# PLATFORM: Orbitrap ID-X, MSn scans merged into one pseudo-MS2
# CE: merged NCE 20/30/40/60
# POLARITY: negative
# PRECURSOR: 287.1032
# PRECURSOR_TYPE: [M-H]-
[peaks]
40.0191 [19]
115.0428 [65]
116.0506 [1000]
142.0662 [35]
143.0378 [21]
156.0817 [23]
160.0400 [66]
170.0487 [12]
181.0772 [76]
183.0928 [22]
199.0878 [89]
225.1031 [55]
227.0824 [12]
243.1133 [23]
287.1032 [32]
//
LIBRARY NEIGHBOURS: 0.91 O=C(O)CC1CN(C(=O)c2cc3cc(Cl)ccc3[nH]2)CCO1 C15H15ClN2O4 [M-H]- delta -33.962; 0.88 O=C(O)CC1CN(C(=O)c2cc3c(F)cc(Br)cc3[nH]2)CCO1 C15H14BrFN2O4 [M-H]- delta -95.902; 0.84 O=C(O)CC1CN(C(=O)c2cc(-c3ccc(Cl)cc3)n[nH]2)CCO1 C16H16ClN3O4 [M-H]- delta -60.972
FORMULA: C15H16N2O4
SMILES: O=C(O)CC1CN(C(=O)c2cc3ccccc3[nH]2)CCO1
